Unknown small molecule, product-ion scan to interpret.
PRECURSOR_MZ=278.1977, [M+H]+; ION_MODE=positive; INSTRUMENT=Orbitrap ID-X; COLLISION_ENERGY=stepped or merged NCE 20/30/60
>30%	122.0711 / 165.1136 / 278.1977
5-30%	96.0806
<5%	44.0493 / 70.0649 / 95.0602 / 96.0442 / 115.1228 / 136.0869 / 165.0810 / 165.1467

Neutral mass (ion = [M+H]+): 278.1977 - 1.0073 = 277.1904 Da.
For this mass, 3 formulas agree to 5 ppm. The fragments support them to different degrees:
C14H23N5O +0.6 ppm, 99%
C14H31NS2 +2.3 ppm, 3%
C11H24FN5O2 -3.5 ppm, 11%
On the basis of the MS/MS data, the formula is C14H23N5O (+0.6 ppm; 6 rings and double bonds).
Peak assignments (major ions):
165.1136 C8H13N4+, loss of C6H11NO
122.0711 C6H8N3+, loss of C8H16N2O
96.0806 C6H10N+, loss of C8H14N4O
70.0649 C4H8N+, loss of C10H16N4O
Bond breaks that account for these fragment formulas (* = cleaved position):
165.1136 *CN1CCC(c2ncn[nH]2)CC1
96.0806 *CN1CCC(*)CC1
Pretty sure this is C1CN(CC(=O)N2CCCCC2)CCC1c1ncn[nH]1 - formula checks out as C14H23N5O.
